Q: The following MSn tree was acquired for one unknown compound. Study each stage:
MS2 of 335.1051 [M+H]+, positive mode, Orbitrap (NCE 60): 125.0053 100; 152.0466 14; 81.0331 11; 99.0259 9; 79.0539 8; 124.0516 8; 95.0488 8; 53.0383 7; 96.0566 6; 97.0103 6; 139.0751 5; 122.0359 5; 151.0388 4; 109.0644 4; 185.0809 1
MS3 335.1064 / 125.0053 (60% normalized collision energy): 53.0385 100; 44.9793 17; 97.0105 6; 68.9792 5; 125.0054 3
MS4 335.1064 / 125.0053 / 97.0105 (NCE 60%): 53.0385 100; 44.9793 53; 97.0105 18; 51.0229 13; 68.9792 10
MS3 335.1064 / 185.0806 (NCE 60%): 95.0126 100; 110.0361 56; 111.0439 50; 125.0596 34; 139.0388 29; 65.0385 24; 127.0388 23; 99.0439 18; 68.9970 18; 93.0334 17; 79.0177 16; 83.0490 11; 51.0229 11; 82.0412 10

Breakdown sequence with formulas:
C16H19N2O4S+, minus C10H14N2O3 gives C6H5OS+, minus CO gives C5H5S+
formula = C16H18N2O4S
smiles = COc1cc(C=NNC(=O)c2sccc2C)cc(OC)c1OC
